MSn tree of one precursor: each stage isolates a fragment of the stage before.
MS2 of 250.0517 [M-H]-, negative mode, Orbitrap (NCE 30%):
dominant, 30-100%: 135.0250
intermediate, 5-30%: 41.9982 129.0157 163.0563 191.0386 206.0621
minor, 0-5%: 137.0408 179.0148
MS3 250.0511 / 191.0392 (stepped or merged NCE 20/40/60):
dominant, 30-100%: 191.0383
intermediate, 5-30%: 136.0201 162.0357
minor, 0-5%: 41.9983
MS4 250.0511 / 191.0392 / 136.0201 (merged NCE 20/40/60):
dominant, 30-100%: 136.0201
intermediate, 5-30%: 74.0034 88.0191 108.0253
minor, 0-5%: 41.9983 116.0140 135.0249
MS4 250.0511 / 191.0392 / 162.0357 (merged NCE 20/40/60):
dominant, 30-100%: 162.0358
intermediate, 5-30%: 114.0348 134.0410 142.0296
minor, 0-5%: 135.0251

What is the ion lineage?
C12H9FNO4-, minus C2H3O2 gives C10H6FNO2-, minus CHO gives C9H5FNO-
Q: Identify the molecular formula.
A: C12H10FNO4
Q: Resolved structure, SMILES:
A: CC(NC(=O)c1cc2cc(F)ccc2o1)C(=O)O
